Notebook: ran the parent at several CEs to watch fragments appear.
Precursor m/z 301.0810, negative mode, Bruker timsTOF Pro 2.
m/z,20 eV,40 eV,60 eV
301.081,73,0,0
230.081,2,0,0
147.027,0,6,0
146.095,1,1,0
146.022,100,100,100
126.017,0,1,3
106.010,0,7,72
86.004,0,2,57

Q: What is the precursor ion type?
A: [M-H]-
Q: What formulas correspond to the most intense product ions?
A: 146.022 C6H3F3N-; 106.010 C6HFN-
Q: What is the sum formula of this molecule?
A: C13H13F3N2O3
Q: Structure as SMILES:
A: N(C(=O)C(=O)Nc1cc(F)c(F)c(F)c1)C1CCOCC1
